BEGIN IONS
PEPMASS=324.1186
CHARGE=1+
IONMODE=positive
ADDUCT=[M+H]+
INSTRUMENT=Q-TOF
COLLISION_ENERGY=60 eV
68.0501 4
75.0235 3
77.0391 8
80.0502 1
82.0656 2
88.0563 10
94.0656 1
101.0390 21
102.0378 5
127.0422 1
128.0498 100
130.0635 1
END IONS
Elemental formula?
C15H18FN3O2S
Identify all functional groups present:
secondary amine, sulfonamide, benzene ring, pyridine, pyrrolidine
Inferred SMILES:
CNCC1CC(F)CN1S(=O)(=O)c1cccc2ncccc12
Identity:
{[(2S,4S)-4-fluoro-1-(quinoline-5-sulfonyl)pyrrolidin-2-yl]methyl}(methyl)amine
